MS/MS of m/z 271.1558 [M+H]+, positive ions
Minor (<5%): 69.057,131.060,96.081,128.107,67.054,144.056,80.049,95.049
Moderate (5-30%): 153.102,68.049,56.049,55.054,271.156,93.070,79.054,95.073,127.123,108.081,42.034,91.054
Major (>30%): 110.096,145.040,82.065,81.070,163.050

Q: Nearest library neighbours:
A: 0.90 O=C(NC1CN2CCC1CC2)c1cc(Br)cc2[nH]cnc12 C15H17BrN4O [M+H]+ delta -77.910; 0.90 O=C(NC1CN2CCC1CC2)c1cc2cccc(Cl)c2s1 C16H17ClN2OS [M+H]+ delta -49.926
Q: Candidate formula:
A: C15H18N4O
Q: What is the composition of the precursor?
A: C15H19N4O+
Q: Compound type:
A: Organoheterocyclic compounds > Benzopyrazoles
Q: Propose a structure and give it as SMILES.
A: O=C(NC1CN2CCC1CC2)c1n[nH]c2ccccc12
Q: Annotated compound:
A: Facinicline
Q: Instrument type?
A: Orbitrap ID-X
Q: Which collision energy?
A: 60% (normalized)
